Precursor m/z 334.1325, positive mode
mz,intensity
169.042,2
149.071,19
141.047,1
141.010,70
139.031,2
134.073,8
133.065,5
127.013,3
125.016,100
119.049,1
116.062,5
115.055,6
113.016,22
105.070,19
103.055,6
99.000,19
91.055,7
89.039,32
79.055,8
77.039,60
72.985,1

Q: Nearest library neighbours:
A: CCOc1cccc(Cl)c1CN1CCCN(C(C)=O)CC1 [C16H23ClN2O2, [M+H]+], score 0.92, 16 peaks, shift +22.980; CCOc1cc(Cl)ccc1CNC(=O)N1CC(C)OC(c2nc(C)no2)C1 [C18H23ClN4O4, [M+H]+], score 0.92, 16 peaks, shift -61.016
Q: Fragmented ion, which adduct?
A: [M+H]+
Q: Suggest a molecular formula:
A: C17H20ClN3O2
Q: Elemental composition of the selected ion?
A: C17H21ClN3O2+
Q: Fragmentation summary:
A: 141.010 C7H6ClO+; 125.016 C7H6Cl+; 113.016 C6H6Cl+; 89.039 C7H5+; 77.039 C6H5+
Q: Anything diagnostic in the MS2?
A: 125.016 = chlorobenzyl; 91.055 = benzyl/tropylium; 77.039 = phenyl
Q: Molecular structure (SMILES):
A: O(CC)c1cc(Cl)ccc1CNC(=O)c1cc(C2CC2)n(C)n1
Q: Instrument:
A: Bruker timsTOF Pro 2
Q: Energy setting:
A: 60 eV
